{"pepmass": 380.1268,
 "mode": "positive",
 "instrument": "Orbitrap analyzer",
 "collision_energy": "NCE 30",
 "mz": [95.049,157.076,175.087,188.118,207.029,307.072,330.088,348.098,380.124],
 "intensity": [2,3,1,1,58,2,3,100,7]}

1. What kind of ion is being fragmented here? [M+Na]+
2. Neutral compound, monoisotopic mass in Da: 357.1376
3. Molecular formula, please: C20H20FNO4
4. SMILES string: COc1cccc2c1OCC1(C(=O)O)CN(Cc3cccc(F)c3)CC21
